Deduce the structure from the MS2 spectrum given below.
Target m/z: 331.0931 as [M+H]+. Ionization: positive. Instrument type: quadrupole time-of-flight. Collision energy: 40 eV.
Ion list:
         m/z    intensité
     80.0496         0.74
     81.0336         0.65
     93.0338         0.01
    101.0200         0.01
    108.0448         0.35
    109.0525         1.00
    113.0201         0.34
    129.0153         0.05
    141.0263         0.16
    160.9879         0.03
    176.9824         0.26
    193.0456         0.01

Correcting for [M+H]+, the parent compound comes out at 331.0931 - 1.0073 = 330.0858 Da.
Accurate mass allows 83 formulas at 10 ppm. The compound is C14H16F2N2O3S (+2.6 ppm, 7 rings plus double bonds).
Main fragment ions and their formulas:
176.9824 C6H3F2O2S+, loss of C8H14N2O
113.0201 C6H3F2+, loss of C8H14N2O3S
109.0525 C6H7NO+, loss of C8H10F2NO2S
108.0448 C6H6NO+, loss of C8H11F2NO2S
81.0336 C5H5O+, loss of C9H12F2N2O2S
80.0496 C5H6N+, loss of C9H11F2NO3S
Rough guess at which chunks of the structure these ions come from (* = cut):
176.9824 *S(=O)(=O)c1cc(F)ccc1F
113.0201 *c1cc(F)ccc1F
81.0336 *C(*)c1ccco1
Taken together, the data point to N-[2-(dimethylamino)-2-(furan-2-yl)ethyl]-2,5-difluorobenzene-1-sulfonamide (C14H16F2N2O3S; c1(S(=O)(=O)NCC(c2ccco2)N(C)C)cc(F)ccc1F).
